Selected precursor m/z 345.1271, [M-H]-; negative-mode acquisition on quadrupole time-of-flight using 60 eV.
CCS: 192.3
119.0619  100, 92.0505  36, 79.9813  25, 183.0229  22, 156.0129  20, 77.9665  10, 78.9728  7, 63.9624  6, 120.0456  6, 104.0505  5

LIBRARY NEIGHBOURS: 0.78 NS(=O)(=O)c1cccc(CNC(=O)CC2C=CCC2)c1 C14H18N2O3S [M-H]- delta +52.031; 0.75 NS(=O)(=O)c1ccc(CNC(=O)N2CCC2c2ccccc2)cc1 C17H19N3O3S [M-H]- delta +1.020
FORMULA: C18H22N2O3S
FRAGMENTS: 183.0229 C7H7N2O2S-, 92.0505 C6H6N-, 79.9813 H2NO2S-
SMILES: NS(=O)(=O)c1ccc(CNC(=O)c2ccccc2CC(C)C)cc1
NAME: 2-(2-methylpropyl)-N-[(4-sulfamoylphenyl)methyl]benzamide
